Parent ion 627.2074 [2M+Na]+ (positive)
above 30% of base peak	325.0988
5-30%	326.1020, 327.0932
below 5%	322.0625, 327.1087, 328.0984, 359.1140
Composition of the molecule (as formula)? C16H18N2O2S
Which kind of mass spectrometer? Bruker timsTOF Pro 2
Which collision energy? 40 eV
Collision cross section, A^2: 250.9
